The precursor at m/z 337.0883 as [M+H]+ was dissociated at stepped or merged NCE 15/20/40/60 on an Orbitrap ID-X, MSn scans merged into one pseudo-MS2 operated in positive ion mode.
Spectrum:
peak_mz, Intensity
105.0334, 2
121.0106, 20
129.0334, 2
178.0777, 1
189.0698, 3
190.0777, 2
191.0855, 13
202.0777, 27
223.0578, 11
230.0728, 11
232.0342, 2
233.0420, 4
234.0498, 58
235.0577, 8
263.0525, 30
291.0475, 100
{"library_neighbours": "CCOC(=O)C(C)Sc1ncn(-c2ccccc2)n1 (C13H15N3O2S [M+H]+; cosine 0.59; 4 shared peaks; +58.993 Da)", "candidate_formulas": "C21H9FN4 (-0.3 ppm), C10H14F2N6O3S (-1.8 ppm), C11H20Cl2F2N2O3 (-2.6 ppm), C20H16O3S (-3.0 ppm), C13H21O6PS (+4.1 ppm); 52 CHNOPSFCl formulas within 5 ppm", "formula": "C20H16O3S", "fragments": "291.0475 C18H11O2S+, 263.0525 C17H11OS+, 234.0498 C16H10S+", "smiles": "CCOC(=O)c1c(-c2ccccc2)cc(-c2ccccc2)sc1=O"}
